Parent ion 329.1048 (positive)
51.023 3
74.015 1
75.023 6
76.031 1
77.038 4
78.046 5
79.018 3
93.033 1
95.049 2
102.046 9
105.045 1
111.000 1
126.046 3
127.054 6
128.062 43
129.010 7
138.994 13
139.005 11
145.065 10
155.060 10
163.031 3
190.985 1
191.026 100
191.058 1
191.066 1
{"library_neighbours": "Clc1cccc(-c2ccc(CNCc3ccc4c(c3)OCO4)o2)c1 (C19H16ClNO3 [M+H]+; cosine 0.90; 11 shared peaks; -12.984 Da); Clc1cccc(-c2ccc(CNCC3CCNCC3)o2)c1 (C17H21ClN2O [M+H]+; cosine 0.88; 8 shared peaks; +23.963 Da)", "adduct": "[M+H]+", "candidate_formulas": "C17H17N2O3P (-0.5 ppm), C18H17ClN2O2 (-1.0 ppm), C13H14F2N4O4 (-2.4 ppm), C11H17ClN8S (-3.1 ppm); 30 CHNOPSFCl formulas within 5 ppm", "formula": "C18H17ClN2O2", "rdbe": "11", "smiles": "Clc1ccc(-c2ccc(CNCCOc3ccccn3)o2)cc1", "instrument": "Orbitrap ID-X, MSn scans merged into one pseudo-MS2", "collision_energy": "stepped or merged NCE 15/20/40/60"}
